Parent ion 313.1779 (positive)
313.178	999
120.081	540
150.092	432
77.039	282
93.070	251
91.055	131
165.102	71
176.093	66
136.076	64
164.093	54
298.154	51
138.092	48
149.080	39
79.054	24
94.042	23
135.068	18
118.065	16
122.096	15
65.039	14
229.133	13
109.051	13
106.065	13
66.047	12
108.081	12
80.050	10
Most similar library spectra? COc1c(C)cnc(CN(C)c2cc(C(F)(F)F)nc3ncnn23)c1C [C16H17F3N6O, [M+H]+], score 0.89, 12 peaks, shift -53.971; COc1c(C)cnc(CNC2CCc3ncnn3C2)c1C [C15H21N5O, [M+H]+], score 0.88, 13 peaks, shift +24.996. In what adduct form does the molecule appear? [M+H]+. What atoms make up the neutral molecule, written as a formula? C16H20N6O. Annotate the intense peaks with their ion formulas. 298.154 C15H18N6O+; 176.093 C8H10N5+; 165.102 C9H13N2O+; 164.093 C7H10N5+; 150.092 C9H12NO+; 136.076 C8H10NO+; 120.081 C8H10N+; 91.055 C7H7+. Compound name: N-[(4-methoxy-3,5-dimethylpyridin-2-yl)methyl]-5,6-dimethyl-[1,2,4]triazolo[1,5-a]pyrimidin-7-amine. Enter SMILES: COc1c(C)cnc(CNc2c(C)c(C)nc3ncnn23)c1C. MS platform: Bruker timsTOF Pro 2. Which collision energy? 20/40/60 eV combined. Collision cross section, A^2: 176.4.
